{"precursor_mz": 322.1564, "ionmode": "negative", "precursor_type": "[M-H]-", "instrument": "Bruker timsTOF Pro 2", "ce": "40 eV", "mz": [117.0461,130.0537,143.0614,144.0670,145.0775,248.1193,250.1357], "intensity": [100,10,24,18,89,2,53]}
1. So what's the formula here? C19H21N3O2
2. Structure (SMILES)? CCn1c(C(C)NCc2cccc(C(=O)O)c2)nc2ccccc21
